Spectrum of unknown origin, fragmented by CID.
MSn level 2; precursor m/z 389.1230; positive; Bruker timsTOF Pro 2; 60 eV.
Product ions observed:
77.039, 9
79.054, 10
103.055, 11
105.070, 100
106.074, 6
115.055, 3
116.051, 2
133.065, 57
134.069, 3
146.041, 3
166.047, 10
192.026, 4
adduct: [M+H]+
formula: C19H15F3N4O2
groups: amide, benzene ring, trifluoromethyl
smiles: O=C(NC1CCOc2ccccc21)c1cn(-c2ccccc2C(F)(F)F)nn1
name: N-(3,4-dihydro-2H-1-benzopyran-4-yl)-1-[2-(trifluoromethyl)phenyl]-1H-1,2,3-triazole-4-carboxamide
